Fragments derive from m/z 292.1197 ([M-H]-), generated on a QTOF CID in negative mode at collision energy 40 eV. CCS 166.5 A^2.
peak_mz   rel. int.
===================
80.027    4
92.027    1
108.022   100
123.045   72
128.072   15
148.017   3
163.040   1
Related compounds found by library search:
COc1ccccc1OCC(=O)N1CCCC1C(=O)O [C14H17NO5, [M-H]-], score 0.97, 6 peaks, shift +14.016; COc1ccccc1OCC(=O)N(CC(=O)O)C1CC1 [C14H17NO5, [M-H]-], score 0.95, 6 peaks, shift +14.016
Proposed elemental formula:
C15H19NO5
What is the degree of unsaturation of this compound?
7
Functional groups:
carboxylic acid, amide, methoxy, benzene ring, pyrrolidine
Identify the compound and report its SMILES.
C1(C)(C(=O)O)CCCN1C(=O)COc1cccc(OC)c1
